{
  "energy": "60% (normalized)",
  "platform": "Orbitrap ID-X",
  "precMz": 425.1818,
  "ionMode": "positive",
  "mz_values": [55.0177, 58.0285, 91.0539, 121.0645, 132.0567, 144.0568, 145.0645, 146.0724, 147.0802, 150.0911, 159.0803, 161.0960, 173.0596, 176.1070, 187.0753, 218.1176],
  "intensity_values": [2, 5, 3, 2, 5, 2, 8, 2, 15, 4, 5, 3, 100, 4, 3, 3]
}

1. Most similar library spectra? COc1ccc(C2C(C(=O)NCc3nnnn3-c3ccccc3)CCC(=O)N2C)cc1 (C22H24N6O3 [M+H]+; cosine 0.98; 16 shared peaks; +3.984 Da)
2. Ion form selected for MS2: [M+H]+
3. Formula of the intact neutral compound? C22H24N4O5
4. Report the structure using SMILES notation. COc1ccc(C2C(C(=O)Nc3cccc(C(=O)NC(N)=O)c3)CCC(=O)N2C)cc1
